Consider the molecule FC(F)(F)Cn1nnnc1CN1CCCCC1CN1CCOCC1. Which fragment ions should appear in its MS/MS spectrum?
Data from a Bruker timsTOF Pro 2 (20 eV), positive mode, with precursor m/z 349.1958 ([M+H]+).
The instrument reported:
98.097/8
100.076/16
112.113/13
197.166/54
234.122/5
262.128/5
349.196/100
